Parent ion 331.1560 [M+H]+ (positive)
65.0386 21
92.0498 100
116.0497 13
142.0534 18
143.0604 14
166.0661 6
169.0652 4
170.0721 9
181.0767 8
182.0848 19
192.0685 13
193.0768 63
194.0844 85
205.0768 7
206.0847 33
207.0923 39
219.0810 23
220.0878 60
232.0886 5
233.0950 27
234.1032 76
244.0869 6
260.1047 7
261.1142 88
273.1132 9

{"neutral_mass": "330.1481", "formula": "C20H18N4O", "smiles": "C(CC)n1c(-c2ccc(Oc3cnccn3)cc2)nc2ccccc21", "name": "1-propyl-2-[4-(pyrazin-2-yloxy)phenyl]-1H-1,3-benzodiazole", "instrument": "Bruker timsTOF Pro 2", "collision_energy": "60 eV", "ccs": "183.6"}
